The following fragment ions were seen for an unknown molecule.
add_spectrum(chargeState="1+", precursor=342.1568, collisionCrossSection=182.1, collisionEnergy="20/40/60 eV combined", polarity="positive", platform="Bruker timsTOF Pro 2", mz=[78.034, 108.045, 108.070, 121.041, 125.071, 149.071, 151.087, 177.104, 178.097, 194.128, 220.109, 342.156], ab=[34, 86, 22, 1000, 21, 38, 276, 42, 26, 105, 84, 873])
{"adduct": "[M+H]+", "neutral_mass": "341.1488", "precursor_ion": "C17H20N5O3+", "formula": "C17H19N5O3", "groups": "amide; methoxy; aniline nitrogen; pyridine; piperazine", "smiles": "COc1ccnc(N2CCN(C(=O)C(=O)Nc3cccnc3)CC2)c1"}
